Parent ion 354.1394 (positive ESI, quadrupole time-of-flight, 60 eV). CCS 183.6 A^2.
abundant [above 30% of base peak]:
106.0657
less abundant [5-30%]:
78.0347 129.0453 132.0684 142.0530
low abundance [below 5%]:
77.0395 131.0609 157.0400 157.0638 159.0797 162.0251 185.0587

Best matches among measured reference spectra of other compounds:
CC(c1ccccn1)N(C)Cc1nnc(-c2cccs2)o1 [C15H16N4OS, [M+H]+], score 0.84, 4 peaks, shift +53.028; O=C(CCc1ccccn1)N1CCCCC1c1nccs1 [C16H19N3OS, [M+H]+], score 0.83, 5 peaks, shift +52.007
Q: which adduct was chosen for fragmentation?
[M+H]+
Formula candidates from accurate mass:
C18H19N5OS (+3.1 ppm), C14H19N5O6 (-4.0 ppm), C11H21F5N3O2P (+8.4 ppm), C9H18F2N9O2P (+9.1 ppm); 69 CHNOPSFCl formulas within 10 ppm
Based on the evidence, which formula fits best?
C18H19N5OS
Fragmentation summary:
132.0684 C8H8N2+, 106.0657 C7H8N+, 78.0347 C5H4N+
Functional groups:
urea, thioether, benzene ring, pyridine, pyrazole
Proposed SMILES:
CSc1cnn(-c2ccccc2)c1NC(=O)NC(C)c1ccccn1
